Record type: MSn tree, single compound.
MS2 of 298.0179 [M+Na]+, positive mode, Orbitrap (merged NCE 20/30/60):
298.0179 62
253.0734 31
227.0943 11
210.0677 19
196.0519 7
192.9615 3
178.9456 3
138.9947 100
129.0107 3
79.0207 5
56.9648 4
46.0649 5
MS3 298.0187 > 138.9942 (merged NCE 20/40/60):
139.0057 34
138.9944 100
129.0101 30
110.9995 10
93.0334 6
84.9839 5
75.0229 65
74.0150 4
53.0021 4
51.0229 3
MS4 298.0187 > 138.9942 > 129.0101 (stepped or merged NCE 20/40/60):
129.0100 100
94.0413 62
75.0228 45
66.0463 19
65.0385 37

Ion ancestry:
C10H13NNaO4S2+ -(C8H8NaS)-> C2H5NO4S+
1. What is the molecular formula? C10H13NO4S2
2. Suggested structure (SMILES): c1cc(C)sc1S(=O)(=O)N1CCCC1C(=O)O
3. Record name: 1-[(5-methylthiophen-2-yl)sulfonyl]pyrrolidine-2-carboxylic acid
